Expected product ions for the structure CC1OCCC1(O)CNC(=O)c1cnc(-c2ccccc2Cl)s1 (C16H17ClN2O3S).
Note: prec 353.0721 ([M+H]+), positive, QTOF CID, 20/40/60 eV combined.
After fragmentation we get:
# m/e	rel_int	Annotation
97.0655	3.6	C6H9O+
138.0112	7.2
154.9724	6.9
193.9837	14.6	C9H5ClNS+
195.9992	37.4	C9H7ClNS+
221.9786	12.0	C10H5ClNOS+
239.0051	5.1	C10H8ClN2OS+
251.0050	25.9	C11H8ClN2OS+
291.0365	3.8	C14H12ClN2OS+
335.0631	4.5	C16H16ClN2O2S+
353.0727	100.0	C16H18ClN2O3S+
